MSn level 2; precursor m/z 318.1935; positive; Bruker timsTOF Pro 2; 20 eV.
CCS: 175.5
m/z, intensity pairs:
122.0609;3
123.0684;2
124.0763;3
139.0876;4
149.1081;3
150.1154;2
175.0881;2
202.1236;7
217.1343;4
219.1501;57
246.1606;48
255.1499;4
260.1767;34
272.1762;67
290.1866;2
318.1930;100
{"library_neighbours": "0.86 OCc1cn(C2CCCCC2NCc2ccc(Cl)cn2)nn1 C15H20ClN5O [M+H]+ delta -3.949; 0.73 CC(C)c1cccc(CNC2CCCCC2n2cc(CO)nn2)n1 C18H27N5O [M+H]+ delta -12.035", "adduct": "[M+H]+", "neutral_mass": "317.1852", "formula": "C16H23N5O2", "fragments": "219.1501 C13H19N2O+, 202.1236 C13H16NO+, 139.0876 C7H11N2O+", "groups": "alcohol, methoxy, secondary amine, pyridine", "smiles": "COc1ccnc(CNC2CCCCC2n2cc(CO)nn2)c1"}
